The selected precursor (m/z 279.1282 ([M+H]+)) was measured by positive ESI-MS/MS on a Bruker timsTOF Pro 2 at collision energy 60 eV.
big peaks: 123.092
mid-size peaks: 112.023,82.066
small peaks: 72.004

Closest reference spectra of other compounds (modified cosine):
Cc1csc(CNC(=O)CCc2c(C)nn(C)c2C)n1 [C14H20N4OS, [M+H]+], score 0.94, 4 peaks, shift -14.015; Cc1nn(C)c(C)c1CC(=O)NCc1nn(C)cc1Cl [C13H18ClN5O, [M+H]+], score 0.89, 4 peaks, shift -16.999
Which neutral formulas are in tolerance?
C13H18N4OS (+2.8 ppm), C18H15FN2 (-3.6 ppm), C8H18F4N4S (+7.5 ppm), C14H19N2O2P (+9.0 ppm); 21 CHNOPSFCl formulas within 10 ppm
Write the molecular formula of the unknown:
C13H18N4OS
Main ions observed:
123.092 C7H11N2+, 112.023 C5H6NS+
Structure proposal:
Cc1csc(CNC(=O)Cc2c(C)nn(C)c2C)n1
Identify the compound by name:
N-[(4-methyl-1,3-thiazol-2-yl)methyl]-2-(1,3,5-trimethyl-1H-pyrazol-4-yl)acetamide
